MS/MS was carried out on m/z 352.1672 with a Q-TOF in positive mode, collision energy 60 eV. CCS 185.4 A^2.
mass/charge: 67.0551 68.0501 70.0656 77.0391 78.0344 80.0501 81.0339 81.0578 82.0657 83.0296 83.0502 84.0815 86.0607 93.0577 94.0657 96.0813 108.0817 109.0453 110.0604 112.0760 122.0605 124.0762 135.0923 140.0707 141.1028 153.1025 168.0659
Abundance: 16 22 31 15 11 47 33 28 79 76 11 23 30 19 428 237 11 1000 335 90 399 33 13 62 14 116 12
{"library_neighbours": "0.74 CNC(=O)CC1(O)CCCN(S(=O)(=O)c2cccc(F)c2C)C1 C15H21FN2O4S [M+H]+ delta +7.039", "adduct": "[M+H]+", "neutral_mass": "351.1594", "formula": "C17H22FN3O4", "fragments": "122.0605 C7H8NO+, 109.0453 C7H6F+, 94.0657 C6H8N+", "groups": "carboxylic acid, amide, tertiary amine, benzene ring, piperidine, aryl fluoride", "name": "(2S,5S)-1-({[(4-fluorophenyl)methyl]carbamoyl}methyl)-5-(methylcarbamoyl)piperidine-2-carboxylic acid", "smiles": "CNC(=O)C1CCC(C(=O)O)N(CC(=O)NCc2ccc(F)cc2)C1"}
